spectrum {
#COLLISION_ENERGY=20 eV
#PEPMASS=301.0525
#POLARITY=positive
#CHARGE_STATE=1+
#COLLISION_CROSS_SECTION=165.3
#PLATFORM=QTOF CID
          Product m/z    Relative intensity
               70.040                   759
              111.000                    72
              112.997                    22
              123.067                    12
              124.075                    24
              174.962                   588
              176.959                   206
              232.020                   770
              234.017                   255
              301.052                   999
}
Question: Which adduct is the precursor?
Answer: [M+H]+
Question: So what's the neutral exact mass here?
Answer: 300.0448
Question: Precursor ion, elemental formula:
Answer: C11H14ClN4O2S+
Question: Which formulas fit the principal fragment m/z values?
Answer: 232.020 C9H11ClNO2S+, 174.962 C6H4ClO2S+, 111.000 C6H4Cl+, 70.040 C2H4N3+
Question: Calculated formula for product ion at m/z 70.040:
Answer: C2H4N3+
Question: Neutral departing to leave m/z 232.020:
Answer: C2H3N3
Question: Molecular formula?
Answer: C11H13ClN4O2S
Question: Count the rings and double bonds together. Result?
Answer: 7
Question: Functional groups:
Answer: sulfonamide; benzene ring; aryl chloride
Question: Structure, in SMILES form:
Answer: CC(Cn1cncn1)NS(=O)(=O)c1ccc(Cl)cc1
